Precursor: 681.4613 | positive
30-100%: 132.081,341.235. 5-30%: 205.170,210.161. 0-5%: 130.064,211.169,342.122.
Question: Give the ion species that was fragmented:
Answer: [2M+H]+
Question: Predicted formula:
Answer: C20H28N4O
Question: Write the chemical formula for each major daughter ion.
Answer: 341.235 C20H29N4O+; 210.161 C11H20N3O+; 205.170 C13H21N2+; 132.081 C9H10N+; 130.064 C9H8N+
Question: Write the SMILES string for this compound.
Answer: Cc1n[nH]c(C)c1CC(=O)N(CC(C)C)C1CCCc2cccnc21
Question: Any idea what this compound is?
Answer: 2-(3,5-dimethyl-1H-pyrazol-4-yl)-N-(2-methylpropyl)-N-(5,6,7,8-tetrahydroquinolin-8-yl)acetamide
Question: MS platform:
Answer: Bruker timsTOF Pro 2
Question: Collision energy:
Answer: 40 eV
Question: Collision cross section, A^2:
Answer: 256.4
